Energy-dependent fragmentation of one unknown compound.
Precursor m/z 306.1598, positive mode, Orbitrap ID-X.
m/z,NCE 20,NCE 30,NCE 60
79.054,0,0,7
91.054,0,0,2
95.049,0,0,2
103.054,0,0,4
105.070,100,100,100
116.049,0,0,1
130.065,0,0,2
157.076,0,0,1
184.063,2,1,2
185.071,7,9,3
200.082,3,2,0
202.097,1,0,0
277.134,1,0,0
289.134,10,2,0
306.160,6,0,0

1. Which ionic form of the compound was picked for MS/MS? [M+H]+
2. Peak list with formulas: 105.070 C8H9+
3. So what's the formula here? C19H19N3O
4. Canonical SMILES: c1ccc(CNCc2ccc(C)cc2)cc1Oc1ncccn1
